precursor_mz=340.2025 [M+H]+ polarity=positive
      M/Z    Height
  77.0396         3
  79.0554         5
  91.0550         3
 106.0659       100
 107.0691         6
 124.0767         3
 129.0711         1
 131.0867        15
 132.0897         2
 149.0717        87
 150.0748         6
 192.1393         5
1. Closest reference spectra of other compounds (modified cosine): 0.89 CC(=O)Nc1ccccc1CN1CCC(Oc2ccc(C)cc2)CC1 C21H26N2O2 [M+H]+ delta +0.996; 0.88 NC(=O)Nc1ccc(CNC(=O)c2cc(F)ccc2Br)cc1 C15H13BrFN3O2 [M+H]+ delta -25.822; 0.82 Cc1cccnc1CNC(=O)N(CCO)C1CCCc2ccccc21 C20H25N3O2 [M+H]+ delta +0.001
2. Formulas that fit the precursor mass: C20H25N3O2 (+1.6 ppm), C14H27F2N3O4 (-5.1 ppm), C16H31ClFNO3 (-7.2 ppm), C13H30N3O5P (+8.6 ppm); 29 CHNOPSFCl formulas within 10 ppm
3. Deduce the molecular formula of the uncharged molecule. C20H25N3O2
4. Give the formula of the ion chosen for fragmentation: C20H26N3O2+
5. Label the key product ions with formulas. 149.0717 C8H9N2O+, 131.0867 C10H11+, 106.0659 C7H8N+
6. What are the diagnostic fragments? 91.0550 = benzyl/tropylium, 77.0396 = phenyl
7. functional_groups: urea; benzene ring; pyridine; morpholine
8. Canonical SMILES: Cc1cccc(CNC(=O)N2CCOC(CCc3ccccc3)C2)n1
9. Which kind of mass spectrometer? Bruker timsTOF Pro 2
10. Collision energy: 40 eV
11. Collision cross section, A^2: 181.5
